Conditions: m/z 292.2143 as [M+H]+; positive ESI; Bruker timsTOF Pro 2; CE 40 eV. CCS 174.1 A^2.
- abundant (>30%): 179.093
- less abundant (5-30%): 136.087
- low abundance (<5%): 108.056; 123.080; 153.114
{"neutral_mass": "291.2059", "precursor_ion": "C15H26N5O+", "fragments": "179.093 C8H11N4O+, 136.087 C7H10N3+, 123.080 C8H11O+", "formula": "C15H25N5O", "rdbe": "6", "groups": "urea", "smiles": "CC1(C)CN(C(=O)NCCc2nnc3n2CCC3)C1(C)C"}
